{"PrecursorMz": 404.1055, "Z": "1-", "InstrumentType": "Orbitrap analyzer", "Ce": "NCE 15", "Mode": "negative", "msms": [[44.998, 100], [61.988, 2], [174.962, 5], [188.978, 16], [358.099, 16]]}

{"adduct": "[M+HCOO]-", "candidate_formulas": "C15H22ClN3O3S (+0.7 ppm), C19H19FNO3P (-3.8 ppm), C14H27Cl2NO3S (-4.4 ppm), C13H18F5N3OS (-4.9 ppm); 47 CHNOPSFCl formulas within 5 ppm", "formula": "C15H22ClN3O3S", "fragments": "358.099 C15H21ClN3O3S-, 188.978 C7H6ClO2S-, 174.962 C6H4ClO2S-", "groups": "sulfone; tertiary amine; urea; benzene ring; piperazine; aryl chloride", "smiles": "CCN1CCN(C(=O)NCCS(=O)(=O)c2ccc(Cl)cc2)CC1"}
